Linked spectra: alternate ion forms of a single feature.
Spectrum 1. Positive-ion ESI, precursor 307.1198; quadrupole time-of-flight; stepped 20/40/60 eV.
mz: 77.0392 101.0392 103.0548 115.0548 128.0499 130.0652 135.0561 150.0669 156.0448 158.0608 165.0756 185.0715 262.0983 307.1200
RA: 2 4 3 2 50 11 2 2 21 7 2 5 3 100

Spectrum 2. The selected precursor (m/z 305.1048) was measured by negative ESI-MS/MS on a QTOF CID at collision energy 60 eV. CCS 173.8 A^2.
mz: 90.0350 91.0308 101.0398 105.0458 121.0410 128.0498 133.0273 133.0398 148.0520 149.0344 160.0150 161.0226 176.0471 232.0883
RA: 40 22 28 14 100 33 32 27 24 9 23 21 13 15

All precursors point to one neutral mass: 306.1125 from 307.1198 as [M+H]+; 306.1121 from 305.1048 as [M-H]-.
1. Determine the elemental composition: C17H14N4O2
2. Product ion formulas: from the [M-H]- precursor, 148.0520 C7H6N3O-; 133.0398 C7H5N2O-; 128.0498 C9H6N-; 121.0410 C6H5N2O-; 91.0308 C5H3N2-
3. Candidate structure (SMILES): O=C(c1cncc2ccccc12)N1CCc2c(nc[nH]c2=O)C1
